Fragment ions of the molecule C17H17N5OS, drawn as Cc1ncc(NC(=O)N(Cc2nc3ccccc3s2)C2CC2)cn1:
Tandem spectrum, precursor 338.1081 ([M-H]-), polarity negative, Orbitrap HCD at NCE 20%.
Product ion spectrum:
mass_to_charge: [41.9981, 123.0143, 134.0064, 134.0355, 203.0641, 255.0703, 295.1016, 338.1078]
h: [208, 28, 241, 46, 1000, 220, 95, 591]
ann: ["CNO-", null, "C7H4NS-", "C6H4N3O-", "C11H11N2S-", null, null, "C17H16N5OS-"]
